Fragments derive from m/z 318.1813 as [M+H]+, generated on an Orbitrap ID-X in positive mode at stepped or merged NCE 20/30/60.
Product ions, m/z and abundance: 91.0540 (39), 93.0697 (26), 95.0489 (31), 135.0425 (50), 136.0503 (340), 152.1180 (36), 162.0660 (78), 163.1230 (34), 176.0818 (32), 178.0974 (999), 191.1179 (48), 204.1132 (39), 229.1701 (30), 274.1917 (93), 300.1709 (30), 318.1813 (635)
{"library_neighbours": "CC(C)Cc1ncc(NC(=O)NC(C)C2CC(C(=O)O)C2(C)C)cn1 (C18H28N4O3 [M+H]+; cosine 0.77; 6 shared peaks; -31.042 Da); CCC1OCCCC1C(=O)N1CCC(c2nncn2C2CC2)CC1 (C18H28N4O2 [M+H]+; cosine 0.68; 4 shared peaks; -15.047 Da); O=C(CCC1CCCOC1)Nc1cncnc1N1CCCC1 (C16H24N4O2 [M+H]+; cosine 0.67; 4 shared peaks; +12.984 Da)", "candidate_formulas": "C17H23N3O3 (+0.3 ppm), C13H27F3NO2P (+2.8 ppm), C11H24N7O2P (+3.5 ppm); 13 CHNOPSFCl formulas within 5 ppm", "formula": "C17H23N3O3", "precursor_ion": "C17H24N3O3+", "fragments": "274.1917 C16H24N3O+; 204.1132 C11H14N3O+; 178.0974 C9H12N3O+; 162.0660 C8H8N3O+; 152.1180 C8H14N3+; 136.0503 C6H6N3O+; 135.0425 C6H5N3O+; 91.0540 C7H7+", "neutral_losses": "CO2 (carbon dioxide) to 274.1917", "groups": "carboxylic acid, amide, pyrimidine", "smiles": "CC(C)Cc1ncc(NC(=O)C2(C(=O)O)CC3(CCC3)C2)cn1"}
